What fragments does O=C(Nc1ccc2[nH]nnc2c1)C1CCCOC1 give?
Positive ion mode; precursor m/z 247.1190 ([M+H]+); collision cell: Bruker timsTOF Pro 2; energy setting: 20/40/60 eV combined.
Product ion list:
[
(80.0494, 26)
(85.0648, 5)
(105.0450, 8)
(107.0608, 10)
(135.0671, 79)
(147.0666, 6)
(161.0462, 17)
(247.1194, 100)
]
CCS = 160.5
